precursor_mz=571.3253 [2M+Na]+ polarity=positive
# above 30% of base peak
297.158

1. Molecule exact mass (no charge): 274.1681
2. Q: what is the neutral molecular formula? C16H22N2O2
3. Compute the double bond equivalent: 7
4. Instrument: Bruker timsTOF Pro 2
5. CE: 40 eV
6. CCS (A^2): 242.8
